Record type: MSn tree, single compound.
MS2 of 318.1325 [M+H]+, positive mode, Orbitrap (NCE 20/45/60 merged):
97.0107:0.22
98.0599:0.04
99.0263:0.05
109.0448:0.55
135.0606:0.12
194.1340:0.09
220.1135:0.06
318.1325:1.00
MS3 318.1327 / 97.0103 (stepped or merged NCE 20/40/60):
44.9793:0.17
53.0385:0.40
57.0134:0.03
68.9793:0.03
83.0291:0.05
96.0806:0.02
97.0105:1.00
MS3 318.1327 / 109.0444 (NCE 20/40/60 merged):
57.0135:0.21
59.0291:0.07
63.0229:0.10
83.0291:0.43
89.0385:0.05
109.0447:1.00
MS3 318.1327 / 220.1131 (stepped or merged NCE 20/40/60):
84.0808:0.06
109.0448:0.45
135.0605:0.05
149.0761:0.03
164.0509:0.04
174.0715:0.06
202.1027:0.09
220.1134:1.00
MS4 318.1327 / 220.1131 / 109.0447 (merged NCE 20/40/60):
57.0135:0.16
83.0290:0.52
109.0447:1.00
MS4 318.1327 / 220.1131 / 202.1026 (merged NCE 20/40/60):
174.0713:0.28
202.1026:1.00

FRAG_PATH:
C18H21FNOS+, minus C13H16FNO gives C5H5S+
C18H21FNOS+, minus C11H15NOS gives C7H6F+
C18H21FNOS+, minus C5H6S gives C13H15FNO+, minus C6H9NO gives C7H6F+
C18H21FNOS+, minus C5H6S gives C13H15FNO+, minus H2O gives C13H13FN+
{"formula": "C18H20FNOS", "smiles": "O=C(Cc1cccs1)N1CCCCC(c2ccc(F)cc2)C1"}
